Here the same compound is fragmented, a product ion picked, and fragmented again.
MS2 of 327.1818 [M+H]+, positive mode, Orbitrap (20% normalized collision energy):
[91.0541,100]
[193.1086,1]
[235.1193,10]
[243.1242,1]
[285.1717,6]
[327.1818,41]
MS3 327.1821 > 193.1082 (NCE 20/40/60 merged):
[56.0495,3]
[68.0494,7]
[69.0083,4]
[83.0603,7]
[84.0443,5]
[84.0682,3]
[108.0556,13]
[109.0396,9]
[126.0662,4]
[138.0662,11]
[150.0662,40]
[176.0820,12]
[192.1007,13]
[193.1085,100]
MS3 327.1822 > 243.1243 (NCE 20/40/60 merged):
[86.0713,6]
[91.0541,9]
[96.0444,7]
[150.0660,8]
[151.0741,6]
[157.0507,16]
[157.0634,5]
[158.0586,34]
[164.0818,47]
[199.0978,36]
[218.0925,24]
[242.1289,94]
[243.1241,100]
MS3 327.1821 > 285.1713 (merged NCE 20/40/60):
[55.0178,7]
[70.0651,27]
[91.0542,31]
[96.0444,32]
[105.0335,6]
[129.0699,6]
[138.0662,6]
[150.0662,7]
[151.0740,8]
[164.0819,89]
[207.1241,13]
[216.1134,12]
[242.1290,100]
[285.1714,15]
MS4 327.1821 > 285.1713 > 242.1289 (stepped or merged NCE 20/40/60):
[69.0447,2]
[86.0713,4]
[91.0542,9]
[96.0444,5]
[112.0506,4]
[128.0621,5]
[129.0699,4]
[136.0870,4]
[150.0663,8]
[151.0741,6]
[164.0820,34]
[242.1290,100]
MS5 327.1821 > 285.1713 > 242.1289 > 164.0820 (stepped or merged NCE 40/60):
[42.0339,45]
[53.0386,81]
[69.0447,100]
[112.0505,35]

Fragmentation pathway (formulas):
C18H23N4O2+ -(C9H10O)-> C9H13N4O+
C18H23N4O2+ -(C2H2O)-> C16H21N4O+ -(C2H5N)-> C14H16N3O+ -(C6H6)-> C8H10N3O+
Question: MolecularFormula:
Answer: C18H22N4O2
Question: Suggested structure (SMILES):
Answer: CC(=O)N1CCN(c2nc(C)cc(OCc3ccccc3)n2)CC1
